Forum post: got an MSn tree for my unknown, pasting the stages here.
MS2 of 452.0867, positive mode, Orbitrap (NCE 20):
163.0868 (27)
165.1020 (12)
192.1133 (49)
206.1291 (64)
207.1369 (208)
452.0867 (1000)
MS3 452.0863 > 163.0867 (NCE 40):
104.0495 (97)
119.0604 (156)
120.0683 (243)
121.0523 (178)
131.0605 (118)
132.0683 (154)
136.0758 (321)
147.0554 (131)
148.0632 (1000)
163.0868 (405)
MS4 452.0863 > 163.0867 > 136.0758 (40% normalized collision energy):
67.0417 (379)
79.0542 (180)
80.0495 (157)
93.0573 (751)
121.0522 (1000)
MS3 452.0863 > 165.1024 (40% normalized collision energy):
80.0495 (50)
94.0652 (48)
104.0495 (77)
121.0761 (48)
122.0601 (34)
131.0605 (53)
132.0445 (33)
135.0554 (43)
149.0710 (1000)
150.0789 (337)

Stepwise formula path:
C20H23ClN3O3S2+ -(C11H12ClNO2S2)-> C9H11N2O+ -(CHN)-> C8H10NO+
C20H23ClN3O3S2+ -(C11H10ClNO2S2)-> C9H13N2O+
adduct	[M+H]+
formula	C20H22ClN3O3S2
smiles	COc1ccc(NS(=O)(=O)c2sc3ccc(Cl)cc3c2C)cc1N1CCNCC1
